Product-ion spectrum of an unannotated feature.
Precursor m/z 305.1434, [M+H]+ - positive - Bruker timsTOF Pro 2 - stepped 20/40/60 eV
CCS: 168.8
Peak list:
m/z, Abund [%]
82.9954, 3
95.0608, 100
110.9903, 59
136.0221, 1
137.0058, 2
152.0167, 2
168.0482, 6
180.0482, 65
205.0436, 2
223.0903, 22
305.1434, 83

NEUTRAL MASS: 304.1358
PRECURSOR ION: C15H21N4OS+
FORMULA: C15H20N4OS
RDBE: 8
NAME: 1-[(1-methyl-1H-imidazol-2-yl)methyl]-4-(thiophene-3-carbonyl)-1,4-diazepane
SMILES: Cn1ccnc1CN1CCCN(C(=O)c2ccsc2)CC1
